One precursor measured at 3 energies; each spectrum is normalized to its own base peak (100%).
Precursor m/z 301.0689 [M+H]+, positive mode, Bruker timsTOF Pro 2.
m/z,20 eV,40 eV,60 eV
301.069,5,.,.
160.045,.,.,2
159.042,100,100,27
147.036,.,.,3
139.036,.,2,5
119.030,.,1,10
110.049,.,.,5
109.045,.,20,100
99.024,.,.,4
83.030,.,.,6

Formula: C14H11F3O4
Smiles: O=c1cc(CO)occ1OCc1ccccc1C(F)(F)F
